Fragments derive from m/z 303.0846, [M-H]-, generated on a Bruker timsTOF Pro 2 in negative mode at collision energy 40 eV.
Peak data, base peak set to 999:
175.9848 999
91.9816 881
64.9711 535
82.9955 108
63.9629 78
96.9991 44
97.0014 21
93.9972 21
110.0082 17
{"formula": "C12H20N2O3S2", "smiles": "CNS(=O)(=O)c1csc(C(=O)NC(C)C(C)(C)C)c1"}
